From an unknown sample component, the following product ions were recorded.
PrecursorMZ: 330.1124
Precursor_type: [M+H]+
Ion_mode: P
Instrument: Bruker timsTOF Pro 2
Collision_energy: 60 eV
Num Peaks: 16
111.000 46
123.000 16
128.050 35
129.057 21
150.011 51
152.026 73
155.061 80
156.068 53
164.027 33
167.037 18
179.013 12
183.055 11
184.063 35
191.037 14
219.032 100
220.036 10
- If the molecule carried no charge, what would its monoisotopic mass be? 329.1043
- Report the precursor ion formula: C16H17ClN5O+
- Precursor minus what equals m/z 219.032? C5H9N3
- Formula: C16H16ClN5O
- Resolved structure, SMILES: c1(NC(=O)c2cnn(-c3ccccc3Cl)c2C)cnn(CC)c1
